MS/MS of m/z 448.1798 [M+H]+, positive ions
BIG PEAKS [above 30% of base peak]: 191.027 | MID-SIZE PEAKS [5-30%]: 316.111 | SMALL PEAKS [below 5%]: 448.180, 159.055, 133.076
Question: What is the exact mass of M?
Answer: 447.1729
Question: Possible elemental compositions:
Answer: C24H25N5O2S (-0.8 ppm), C29H22FN3O (-4.8 ppm), C13H28Cl2F5N7 (+4.9 ppm); 91 CHNOPSFCl formulas within 5 ppm
Question: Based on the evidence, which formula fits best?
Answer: C24H25N5O2S
Question: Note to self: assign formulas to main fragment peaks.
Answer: 191.027 C9H7N2OS+, 159.055 C9H7N2O+
Question: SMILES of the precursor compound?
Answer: Cc1ccccc1-c1noc(CC2CCCN(C(=O)c3cc(-c4cccs4)nn3C)C2)n1
Question: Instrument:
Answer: Orbitrap ID-X
Question: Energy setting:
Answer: NCE 30%
